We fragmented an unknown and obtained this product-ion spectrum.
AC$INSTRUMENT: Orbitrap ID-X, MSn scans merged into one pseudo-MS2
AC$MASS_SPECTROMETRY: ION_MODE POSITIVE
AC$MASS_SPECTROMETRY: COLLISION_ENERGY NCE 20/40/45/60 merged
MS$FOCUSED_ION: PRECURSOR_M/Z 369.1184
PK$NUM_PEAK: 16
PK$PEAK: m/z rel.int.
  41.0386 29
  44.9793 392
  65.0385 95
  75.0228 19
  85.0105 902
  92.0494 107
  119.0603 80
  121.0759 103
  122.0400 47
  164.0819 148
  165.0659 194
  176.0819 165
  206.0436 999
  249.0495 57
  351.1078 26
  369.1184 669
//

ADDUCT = [M+H]+
PRECURSOR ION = C19H18FN4OS+
FRAGMENTS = 206.0436 C11H9FNS+, 176.0819 C9H10N3O+, 164.0819 C8H10N3O+
FORMULA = C19H17FN4OS
SMILES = O=C(NCCc1csc(-c2ccc(F)cc2)n1)c1cc2c(nn1)CCC2
